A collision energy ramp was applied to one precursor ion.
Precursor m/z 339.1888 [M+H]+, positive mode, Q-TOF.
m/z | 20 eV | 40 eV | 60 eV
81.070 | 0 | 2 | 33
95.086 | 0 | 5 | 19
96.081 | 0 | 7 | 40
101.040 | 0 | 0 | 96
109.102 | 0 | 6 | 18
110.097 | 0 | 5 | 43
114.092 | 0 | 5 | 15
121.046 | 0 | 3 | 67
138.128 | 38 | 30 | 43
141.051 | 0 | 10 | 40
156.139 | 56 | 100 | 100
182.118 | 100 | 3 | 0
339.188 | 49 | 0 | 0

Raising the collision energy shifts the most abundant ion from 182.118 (C10H16NO2+) to 156.139 (C9H18NO+).
{"fragments": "182.118 C10H16NO2+, 156.139 C9H18NO+, 141.051 C8H7F2+, 138.128 C9H16N+, 114.092 C6H12NO+, 110.097 C7H12N+, 109.102 C8H13+, 96.081 C6H10N+", "formula": "C18H24F2N2O2", "smiles": "O=C(NCCc1cc(F)ccc1F)N1CCC(C2CCCO2)CC1"}
